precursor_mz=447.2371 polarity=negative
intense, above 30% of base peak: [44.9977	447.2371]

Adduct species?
[M+HCOO]-
Formula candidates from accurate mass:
C22H33F3O3 (+1.8 ppm), C24H34O5 (-4.3 ppm), C14H31N10O2P (+4.9 ppm); 33 CHNOPSFCl formulas within 5 ppm
State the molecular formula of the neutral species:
C24H34O5
Superclass/class:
Steroids and steroid derivatives / Steroid lactones
How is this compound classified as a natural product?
Terpenoids / Steroids
Putative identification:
Telocinobufagin
Canonical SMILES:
CC12CCC(O)CC1(O)CCC1C2CCC2(C)C(c3ccc(=O)oc3)CCC12O
Which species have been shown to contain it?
Bufo bufo, Bufo gargarizans, Rhinella marina, Bufo bankorensis
MS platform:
Orbitrap ID-X
Collision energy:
merged NCE 15/20/60
